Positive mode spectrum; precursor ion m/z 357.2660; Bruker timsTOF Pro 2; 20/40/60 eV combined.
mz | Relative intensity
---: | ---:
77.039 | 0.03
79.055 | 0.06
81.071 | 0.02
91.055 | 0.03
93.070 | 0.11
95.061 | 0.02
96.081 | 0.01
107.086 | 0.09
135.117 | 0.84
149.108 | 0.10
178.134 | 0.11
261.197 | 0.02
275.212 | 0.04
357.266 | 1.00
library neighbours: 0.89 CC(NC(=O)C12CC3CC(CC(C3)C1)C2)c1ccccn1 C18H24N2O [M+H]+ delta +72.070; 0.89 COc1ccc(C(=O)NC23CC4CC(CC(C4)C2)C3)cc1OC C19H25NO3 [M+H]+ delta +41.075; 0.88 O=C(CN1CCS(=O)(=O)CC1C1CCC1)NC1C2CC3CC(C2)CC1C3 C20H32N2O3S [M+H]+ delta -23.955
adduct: [M+H]+
neutral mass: 356.2576
formula: C21H32N4O
fragments: 178.134 C10H16N3+; 135.117 C10H15+; 93.070 C7H9+
smiles: Cn1nccc1C1CCCCN1CC(=O)NC1C2CC3CC(C2)CC1C3
